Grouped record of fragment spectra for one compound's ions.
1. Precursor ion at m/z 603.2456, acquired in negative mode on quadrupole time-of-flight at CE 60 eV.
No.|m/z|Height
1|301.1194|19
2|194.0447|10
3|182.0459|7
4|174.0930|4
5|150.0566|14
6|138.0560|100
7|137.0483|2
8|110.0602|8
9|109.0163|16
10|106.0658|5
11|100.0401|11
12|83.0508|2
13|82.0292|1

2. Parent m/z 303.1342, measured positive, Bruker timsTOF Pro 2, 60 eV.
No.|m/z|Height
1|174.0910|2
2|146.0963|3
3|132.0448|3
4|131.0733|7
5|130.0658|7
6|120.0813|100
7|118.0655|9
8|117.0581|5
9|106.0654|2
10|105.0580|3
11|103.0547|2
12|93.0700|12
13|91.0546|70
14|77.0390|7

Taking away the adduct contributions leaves 302.1264 from 603.2456 as [2M-H]-; 302.1269 from 303.1342 as [M+H]+.
Q: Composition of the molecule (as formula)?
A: C16H18N2O4
Q: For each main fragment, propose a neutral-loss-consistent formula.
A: from the [M+H]+ precursor, 120.0813 C8H10N+; 118.0655 C8H8N+; 93.0700 C7H9+; 91.0546 C7H7+; 77.0390 C6H5+
Q: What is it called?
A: 1-[1-(4-methylphenyl)-5-oxopyrrolidine-3-amido]cyclopropane-1-carboxylic acid
Q: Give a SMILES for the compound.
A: Cc1ccc(N2CC(C(=O)NC3(C(=O)O)CC3)CC2=O)cc1
